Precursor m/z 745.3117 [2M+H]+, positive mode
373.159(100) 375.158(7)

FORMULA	C20H24N2O3S
INSTRUMENT	Bruker timsTOF Pro 2
COLLISION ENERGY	20 eV
CCS	274.2
